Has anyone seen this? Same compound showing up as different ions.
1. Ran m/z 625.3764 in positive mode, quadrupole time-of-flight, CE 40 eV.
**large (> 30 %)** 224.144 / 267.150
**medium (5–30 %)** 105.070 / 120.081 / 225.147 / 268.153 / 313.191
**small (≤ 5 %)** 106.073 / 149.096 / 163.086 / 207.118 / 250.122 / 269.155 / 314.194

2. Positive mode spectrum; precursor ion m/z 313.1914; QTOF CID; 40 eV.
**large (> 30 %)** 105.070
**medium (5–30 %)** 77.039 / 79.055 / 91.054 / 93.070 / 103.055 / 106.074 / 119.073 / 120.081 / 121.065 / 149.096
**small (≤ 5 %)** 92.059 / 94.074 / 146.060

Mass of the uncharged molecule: 312.1846 from 625.3764 as [2M+H]+; 312.1841 from 313.1914 as [M+H]+.
Q: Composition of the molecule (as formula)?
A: C19H24N2O2
Q: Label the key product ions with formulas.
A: from the [M+H]+ precursor, 105.070 C8H9+; 93.070 C7H9+; 91.054 C7H7+; 79.055 C6H7+; 77.039 C6H5+
Q: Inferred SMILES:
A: CCOCc1ccc(CNC(=O)NCc2ccc(C)cc2)cc1
